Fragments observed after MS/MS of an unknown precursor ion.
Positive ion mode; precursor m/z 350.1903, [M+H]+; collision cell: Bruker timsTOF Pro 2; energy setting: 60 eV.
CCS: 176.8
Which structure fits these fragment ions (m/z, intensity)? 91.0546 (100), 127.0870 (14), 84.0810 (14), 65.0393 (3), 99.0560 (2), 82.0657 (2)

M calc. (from [M+H]+): 350.1903 - 1.0073 = 349.1830 Da
Accurate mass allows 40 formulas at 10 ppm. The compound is C18H27N3O2S (+1.8 ppm, 7 rings plus double bonds).
Proposed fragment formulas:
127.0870 C6H11N2O+, loss of C12H17NOS
91.0546 C7H7+, loss of C11H21N3O2S; benzyl/tropylium
84.0810 C5H10N+, loss of C13H18N2O2S; tetrahydropyridinium (piperidine type)
The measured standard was 4-[2-(benzylsulfanyl)-3-methylbutanamido]piperidine-1-carboxamide (C18H27N3O2S), SMILES C1(NC(=O)C(SCc2ccccc2)C(C)C)CCN(C(N)=O)CC1.
